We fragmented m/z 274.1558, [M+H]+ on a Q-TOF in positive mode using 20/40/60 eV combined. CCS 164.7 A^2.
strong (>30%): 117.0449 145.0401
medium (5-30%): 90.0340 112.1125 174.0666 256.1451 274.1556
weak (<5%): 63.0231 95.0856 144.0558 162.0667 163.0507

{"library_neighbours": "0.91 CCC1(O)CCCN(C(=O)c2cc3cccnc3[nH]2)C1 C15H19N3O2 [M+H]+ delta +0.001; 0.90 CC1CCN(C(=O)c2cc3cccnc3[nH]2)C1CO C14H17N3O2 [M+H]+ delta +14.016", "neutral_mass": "273.1477", "formula": "C15H19N3O2", "precursor_ion": "C15H20N3O2+", "smiles": "O=C(NCC(CO)C1CCC1)c1cc2cccn2cn1", "name": "N-(2-cyclobutyl-3-hydroxypropyl)pyrrolo[1,2-c]pyrimidine-3-carboxamide"}
